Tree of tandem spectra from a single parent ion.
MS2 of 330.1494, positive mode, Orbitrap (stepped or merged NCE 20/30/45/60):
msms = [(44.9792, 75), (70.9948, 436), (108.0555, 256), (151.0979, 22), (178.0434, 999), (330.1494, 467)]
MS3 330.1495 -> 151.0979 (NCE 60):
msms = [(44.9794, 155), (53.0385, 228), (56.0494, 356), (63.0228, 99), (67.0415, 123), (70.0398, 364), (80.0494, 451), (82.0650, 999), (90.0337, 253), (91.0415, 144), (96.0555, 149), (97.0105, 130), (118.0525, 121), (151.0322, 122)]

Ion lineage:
C15H20N7S+ -(C8H9N3S)-> C7H11N4+
1. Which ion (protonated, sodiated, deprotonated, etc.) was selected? [M+H]+
2. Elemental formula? C15H19N7S
3. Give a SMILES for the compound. Cn1ccc(-c2nc(CN3CCC(c4ncn[nH]4)CC3)cs2)n1
4. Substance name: 1-{[2-(1-methyl-1H-pyrazol-3-yl)-1,3-thiazol-4-yl]methyl}-4-(4H-1,2,4-triazol-3-yl)piperidine
